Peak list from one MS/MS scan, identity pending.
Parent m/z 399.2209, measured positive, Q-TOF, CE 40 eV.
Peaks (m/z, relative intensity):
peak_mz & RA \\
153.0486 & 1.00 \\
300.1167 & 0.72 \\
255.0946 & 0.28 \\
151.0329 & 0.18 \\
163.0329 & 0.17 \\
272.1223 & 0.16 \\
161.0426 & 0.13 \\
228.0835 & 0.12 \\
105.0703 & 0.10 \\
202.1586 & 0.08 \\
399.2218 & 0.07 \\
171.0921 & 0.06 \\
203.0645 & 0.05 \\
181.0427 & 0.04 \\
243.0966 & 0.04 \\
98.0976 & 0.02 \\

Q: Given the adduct [M+H]+, what is the neutral mass? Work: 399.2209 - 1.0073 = 398.2136 Da.
68 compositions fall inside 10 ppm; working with C22H30N4OS (-1.0 ppm; RDBE 10).
Breaking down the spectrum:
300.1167 C16H18N3OS+, loss of C6H13N
272.1223 C15H18N3S+, loss of C7H13NO
202.1586 C14H20N+, loss of C8H11N3OS
181.0427 C8H9N2OS+, loss of C14H22N2
171.0921 C11H11N2+, loss of C11H20N2OS
163.0329 C8H7N2S+, loss of C14H24N2O
153.0486 C7H9N2S+, loss of C15H22N2O
151.0329 C7H7N2S+, loss of C15H24N2O
105.0703 C8H9+, loss of C14H22N4OS
Fragment-to-structure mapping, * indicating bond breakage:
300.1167 *Cc1cccc(CNC(=O)C2CCCN2c2nccs2)c1
202.1586 *Cc1cccc(CN2CCCCCC2)c1
181.0427 *C(=O)C1CCCN1c1nccs1
153.0486 *C1CCCN1c1nccs1
Note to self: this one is O=C(NCc1cccc(CN2CCCCCC2)c1)C1CCCN1c1nccs1, C22H30N4OS.
